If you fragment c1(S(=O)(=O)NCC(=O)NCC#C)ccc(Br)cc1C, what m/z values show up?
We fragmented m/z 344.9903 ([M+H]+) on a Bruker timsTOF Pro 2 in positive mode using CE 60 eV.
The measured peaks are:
- Minor (≤ 5 %): 109.0125 [C6H5S+], 91.0562
- Intermediate (5–30 %): 110.0207
- Dominant (> 30 %): 168.9651 [C7H6Br+], 89.0395 [C7H5+], 90.0472 [C7H6+]
CCS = 171.0
